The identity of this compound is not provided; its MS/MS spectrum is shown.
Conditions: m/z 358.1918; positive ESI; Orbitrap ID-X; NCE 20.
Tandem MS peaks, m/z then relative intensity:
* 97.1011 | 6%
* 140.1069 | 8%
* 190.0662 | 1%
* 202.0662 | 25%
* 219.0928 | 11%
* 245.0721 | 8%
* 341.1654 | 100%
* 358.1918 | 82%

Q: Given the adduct [M+H]+, what is the neutral mass? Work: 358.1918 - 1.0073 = 357.1845 Da.
Mass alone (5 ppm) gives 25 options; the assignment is C20H24FN3O2, error -2.0 ppm, RDBE 10.
Interpreting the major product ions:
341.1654 C20H22FN2O2+, loss of ammonia (H3N)
245.0721 C13H10FN2O2+, loss of C7H15N
219.0928 C12H12FN2O+, loss of C8H13NO
202.0662 C12H9FNO+, loss of C8H16N2O
140.1069 C8H14NO+, loss of C12H11FN2O
Cleaved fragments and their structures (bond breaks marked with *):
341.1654 *C1(C)CCCCC1C(=O)NCc1ccc(Oc2cccnc2)c(F)c1
245.0721 *C(=O)NCc1ccc(Oc2cccnc2)c(F)c1
219.0928 *NCc1ccc(Oc2cccnc2)c(F)c1
202.0662 *Cc1ccc(Oc2cccnc2)c(F)c1
These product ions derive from CC1(N)CCCCC1C(=O)NCc1ccc(Oc2cccnc2)c(F)c1, molecular formula C20H24FN3O2.
